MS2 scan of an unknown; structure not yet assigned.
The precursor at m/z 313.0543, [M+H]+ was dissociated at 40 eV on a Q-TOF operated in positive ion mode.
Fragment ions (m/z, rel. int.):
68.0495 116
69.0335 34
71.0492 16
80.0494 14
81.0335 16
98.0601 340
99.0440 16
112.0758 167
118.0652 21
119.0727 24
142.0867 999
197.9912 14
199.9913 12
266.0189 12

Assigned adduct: [M+H]+. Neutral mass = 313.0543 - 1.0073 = 312.0470 Da.
Allowing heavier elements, C13H17BrN2O2 fits at -1.0 ppm (RDBE 6).
Reading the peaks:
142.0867 C7H12NO2+, loss of C6H6BrN
112.0758 C6H10NO+, loss of C7H8BrNO
98.0601 C5H8NO+, loss of C8H10BrNO
69.0335 C4H5O+, loss of C9H13BrN2O
68.0495 C4H6N+, loss of C9H12BrNO2
Fragments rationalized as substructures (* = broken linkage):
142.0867 *CCNC(=O)C1CCOC1
69.0335 *C1CCOC1
Hence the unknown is O=C(NCCNc1cccc(Br)c1)C1CCOC1, corresponding to C13H17BrN2O2.
